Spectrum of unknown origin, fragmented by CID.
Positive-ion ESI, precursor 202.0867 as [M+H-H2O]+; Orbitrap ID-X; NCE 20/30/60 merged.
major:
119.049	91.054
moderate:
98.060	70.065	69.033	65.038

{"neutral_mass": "219.0895", "precursor_ion": "C12H12NO2+", "fragments": "119.049 C8H7O+; 98.060 C5H8NO+; 91.054 C7H7+; 70.065 C4H8N+; 69.033 C4H5O+", "diagnostic_ions": "91.054 = benzyl/tropylium, 70.065 = pyrrolinium (proline/pyrrolidine immonium)", "formula": "C12H13NO3", "rdbe": "7", "groups": "carboxylic acid, lactam, benzene ring", "smiles": "O=C(O)c1cccc(CN2CCCC2=O)c1"}
